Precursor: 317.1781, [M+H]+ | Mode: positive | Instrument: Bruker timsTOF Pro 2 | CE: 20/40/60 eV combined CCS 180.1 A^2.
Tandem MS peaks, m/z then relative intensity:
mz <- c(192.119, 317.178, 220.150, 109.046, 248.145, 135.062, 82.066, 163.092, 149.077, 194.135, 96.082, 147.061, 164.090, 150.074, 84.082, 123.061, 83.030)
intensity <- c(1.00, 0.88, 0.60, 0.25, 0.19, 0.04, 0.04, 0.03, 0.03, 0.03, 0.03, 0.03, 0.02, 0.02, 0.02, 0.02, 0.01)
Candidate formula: C17H21FN4O. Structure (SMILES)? C(C)(C(=O)N1CCC(Cc2ccc(F)cc2)CC1)n1cncn1.
